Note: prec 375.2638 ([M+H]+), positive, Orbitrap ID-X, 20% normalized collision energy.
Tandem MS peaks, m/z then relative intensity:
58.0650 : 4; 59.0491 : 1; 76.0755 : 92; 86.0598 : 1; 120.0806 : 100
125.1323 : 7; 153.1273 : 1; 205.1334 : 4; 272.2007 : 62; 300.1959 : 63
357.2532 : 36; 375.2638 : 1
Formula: C22H34N2O3
Smiles: CC(CO)NC(=O)C(Cc1ccccc1)NC(=O)C1CCC(C(C)C)CC1
